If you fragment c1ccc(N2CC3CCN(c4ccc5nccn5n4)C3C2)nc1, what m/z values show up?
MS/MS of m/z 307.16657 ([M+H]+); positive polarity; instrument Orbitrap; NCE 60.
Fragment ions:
67.05409 31 C5H7+
79.05408 20 C6H7+
107.06024 70 C6H7N2+
120.05547 50 C6H6N3+
145.07587 30 C9H9N2+
147.06639 46 C7H7N4+
173.10735 37 C11H13N2+
213.11351 100 C12H13N4+
